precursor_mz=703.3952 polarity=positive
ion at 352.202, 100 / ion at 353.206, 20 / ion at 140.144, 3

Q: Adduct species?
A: [2M+H]+
Q: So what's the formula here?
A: C21H25N3O2
Q: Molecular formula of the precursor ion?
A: C42H51N6O4+
Q: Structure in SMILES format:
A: O=C(Cn1cncc(-c2ccccc2)c1=O)N1CCCC2CCCCC21
Q: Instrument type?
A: Bruker timsTOF Pro 2
Q: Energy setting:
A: 20 eV
Q: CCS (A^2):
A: 266.9
